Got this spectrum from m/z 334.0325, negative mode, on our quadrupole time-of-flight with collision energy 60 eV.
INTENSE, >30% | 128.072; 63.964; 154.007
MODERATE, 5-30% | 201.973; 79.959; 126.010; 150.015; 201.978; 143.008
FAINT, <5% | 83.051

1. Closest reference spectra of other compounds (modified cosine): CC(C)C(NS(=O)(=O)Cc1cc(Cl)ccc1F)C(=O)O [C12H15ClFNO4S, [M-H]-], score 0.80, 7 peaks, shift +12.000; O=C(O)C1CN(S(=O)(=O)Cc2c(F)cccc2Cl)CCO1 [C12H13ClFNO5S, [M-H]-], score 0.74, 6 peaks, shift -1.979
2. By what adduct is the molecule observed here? [M-H]-
3. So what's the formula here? C13H15ClFNO4S
4. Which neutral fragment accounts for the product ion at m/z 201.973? C6H9FO2
5. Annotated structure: c1cc(F)c(CS(=O)(=O)N2CCCC(C(=O)O)C2)c(Cl)c1
